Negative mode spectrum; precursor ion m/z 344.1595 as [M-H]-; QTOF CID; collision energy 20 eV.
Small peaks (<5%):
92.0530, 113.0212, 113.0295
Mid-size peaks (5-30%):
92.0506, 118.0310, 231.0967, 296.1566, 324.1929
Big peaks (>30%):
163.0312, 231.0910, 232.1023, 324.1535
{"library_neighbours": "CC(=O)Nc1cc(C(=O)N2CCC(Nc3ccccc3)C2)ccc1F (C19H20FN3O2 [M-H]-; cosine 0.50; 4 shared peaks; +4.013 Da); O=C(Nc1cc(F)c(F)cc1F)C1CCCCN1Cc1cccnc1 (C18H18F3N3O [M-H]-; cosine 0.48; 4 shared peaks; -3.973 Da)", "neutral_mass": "345.1653", "candidate_formulas": "C14H19N9O2 (+1.8 ppm), C10H24FN5O7 (+2.3 ppm), C19H21F2N3O (+4.4 ppm); 47 CHNOPSFCl formulas within 10 ppm", "formula": "C19H21F2N3O", "neutral_losses": "FH (hydrogen fluoride) to 324.1535", "smiles": "O=C(NCc1cccnc1)N(Cc1cc(F)ccc1F)C1CCCC1"}
